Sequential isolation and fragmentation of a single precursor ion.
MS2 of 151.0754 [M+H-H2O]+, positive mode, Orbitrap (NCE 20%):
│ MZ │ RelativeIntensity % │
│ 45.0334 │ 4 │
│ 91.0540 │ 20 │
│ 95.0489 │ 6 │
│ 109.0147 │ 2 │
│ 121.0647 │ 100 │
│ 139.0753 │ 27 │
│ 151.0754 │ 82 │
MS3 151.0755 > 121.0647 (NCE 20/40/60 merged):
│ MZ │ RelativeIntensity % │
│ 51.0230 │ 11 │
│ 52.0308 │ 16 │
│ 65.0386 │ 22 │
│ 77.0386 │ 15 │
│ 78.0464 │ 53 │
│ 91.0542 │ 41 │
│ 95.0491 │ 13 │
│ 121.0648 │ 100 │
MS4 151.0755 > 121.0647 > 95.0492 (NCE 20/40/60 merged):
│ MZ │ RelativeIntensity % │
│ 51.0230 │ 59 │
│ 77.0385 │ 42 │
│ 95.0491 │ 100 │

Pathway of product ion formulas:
C9H11O2+ -(CH2O)-> C8H9O+ -(C2H2)-> C6H7O+
{"formula": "C9H12O3", "smiles": "COc1ccc(CO)c(OC)c1", "name": "2,4-Dimethoxybenzyl alcohol"}
